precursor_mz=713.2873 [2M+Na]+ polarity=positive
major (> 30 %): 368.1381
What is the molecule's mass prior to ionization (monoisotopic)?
345.1489
Molecular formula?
C18H20FN3O3
Annotate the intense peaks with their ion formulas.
368.1381 C18H20FN3NaO3+
Which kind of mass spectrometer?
Bruker timsTOF Pro 2
CE:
60 eV
Collision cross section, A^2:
262.2
